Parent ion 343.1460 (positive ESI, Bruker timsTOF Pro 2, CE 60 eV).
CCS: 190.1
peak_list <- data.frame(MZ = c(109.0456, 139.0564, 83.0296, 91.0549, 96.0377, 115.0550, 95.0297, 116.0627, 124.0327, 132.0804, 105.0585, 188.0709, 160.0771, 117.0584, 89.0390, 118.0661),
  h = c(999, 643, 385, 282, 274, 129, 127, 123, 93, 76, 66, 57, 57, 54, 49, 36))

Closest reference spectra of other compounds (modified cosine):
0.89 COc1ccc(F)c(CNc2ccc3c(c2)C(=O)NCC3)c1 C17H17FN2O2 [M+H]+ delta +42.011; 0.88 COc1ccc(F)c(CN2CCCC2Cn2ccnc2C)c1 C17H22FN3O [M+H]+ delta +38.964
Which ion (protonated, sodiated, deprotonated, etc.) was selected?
[M+H]+
Candidate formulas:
C19H19FN2O3 (+2.2 ppm), C13H20FN6O2P (+5.2 ppm), C17H19ClN6 (+8.0 ppm); 66 CHNOPSFCl formulas within 10 ppm
Elemental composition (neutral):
C19H19FN2O3
Precursor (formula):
C19H20FN2O3+
Can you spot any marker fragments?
109.0456 = fluorobenzyl
DBE:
11
Compound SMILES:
c1c(F)cc(CNC(=O)c2ccc3c(c2)CCCC(=O)N3)cc1OC
